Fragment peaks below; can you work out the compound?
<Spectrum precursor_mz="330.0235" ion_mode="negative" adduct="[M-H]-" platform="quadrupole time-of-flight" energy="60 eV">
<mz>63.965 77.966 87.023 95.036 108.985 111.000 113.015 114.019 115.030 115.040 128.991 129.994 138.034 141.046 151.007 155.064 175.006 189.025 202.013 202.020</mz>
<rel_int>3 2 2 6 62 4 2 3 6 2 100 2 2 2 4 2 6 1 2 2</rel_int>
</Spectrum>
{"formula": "C11H11ClFN5O2S", "groups": "sulfonamide; benzene ring; pyrrolidine; aryl fluoride; aryl chloride", "smiles": "O=S(=O)(c1ccc(Cl)cc1F)N1CCC(c2nn[nH]n2)C1"}
